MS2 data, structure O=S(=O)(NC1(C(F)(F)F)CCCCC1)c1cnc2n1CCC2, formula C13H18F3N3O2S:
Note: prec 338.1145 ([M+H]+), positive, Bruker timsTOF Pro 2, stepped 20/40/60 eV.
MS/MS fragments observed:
>30%	171.0227 [C6H7N2O2S+], 338.1153 [C13H19F3N3O2S+]
5-30%	68.0501, 95.0610, 107.0609 [C6H7N2+], 123.0558, 127.0330 [C5H7N2S+], 189.0337
CCS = 171.7
